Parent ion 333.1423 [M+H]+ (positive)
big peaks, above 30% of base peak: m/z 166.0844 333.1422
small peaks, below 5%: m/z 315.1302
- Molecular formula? C15H19F3N2O3
- State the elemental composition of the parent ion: C15H20F3N2O3+
- Putative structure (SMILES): COc1ccc(O)c(NC(=O)CN2CCC(C(F)(F)F)CC2)c1
- Instrument: Bruker timsTOF Pro 2
- Collision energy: 20 eV
- Collision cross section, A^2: 176.7
